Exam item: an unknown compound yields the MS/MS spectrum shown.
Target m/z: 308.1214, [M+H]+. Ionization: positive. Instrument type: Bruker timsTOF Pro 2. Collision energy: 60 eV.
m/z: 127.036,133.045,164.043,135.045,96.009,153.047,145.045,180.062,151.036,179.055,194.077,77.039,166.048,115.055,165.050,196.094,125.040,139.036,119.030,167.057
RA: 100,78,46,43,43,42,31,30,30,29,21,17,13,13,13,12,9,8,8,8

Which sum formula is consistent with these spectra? C15H15F2N3O2
Structure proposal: CN1CCC(NC(=O)c2ccon2)C1c1ccc(F)c(F)c1
